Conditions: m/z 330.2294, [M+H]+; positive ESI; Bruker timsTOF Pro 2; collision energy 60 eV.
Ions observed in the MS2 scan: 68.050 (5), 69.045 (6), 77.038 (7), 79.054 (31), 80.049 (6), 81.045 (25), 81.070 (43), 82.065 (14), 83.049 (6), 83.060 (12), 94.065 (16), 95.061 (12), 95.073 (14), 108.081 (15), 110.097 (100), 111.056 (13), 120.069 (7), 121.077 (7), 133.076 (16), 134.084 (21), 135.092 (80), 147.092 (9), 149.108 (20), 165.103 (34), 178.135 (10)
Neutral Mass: 329.2216
Formula: C18H27N5O
Groups: tertiary amine; piperidine; imidazole; pyrazole
Smiles: Cn1ccnc1C1OCCC1CN1CCC(Cn2cccn2)CC1
